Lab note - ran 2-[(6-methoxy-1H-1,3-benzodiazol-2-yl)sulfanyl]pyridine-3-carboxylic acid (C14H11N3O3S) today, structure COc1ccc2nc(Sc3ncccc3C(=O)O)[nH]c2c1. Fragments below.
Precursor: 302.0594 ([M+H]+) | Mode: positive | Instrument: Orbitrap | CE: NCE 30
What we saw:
302.0593;61 = C14H12N3O3S+
284.0489;100 = C14H10N3O2S+
269.0245;5 = C13H7N3O2S+
258.0693;78 = C13H12N3OS+
226.0732;6
199.0863;11
165.0654;14
149.0705;5 = C8H9N2O+
148.0626;21 = C8H8N2O+
138.0003;16 = C6H4NOS+
62.0181;79
